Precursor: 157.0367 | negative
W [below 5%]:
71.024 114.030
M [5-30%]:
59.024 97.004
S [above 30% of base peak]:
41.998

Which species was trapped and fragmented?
[M-H]-
Predicted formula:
C4H6N4O3
What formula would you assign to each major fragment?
59.024 CH3N2O-; 41.998 CNO-
Anything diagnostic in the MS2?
41.998 = cyanate
NP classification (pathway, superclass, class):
Alkaloids; Pseudoalkaloids; Purine alkaloids
Substructure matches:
imide; urea
Exam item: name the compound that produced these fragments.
allantoin
Inferred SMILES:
NC(=O)NC1NC(=O)NC1=O
Instrument:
Orbitrap ID-X
Collision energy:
NCE 60
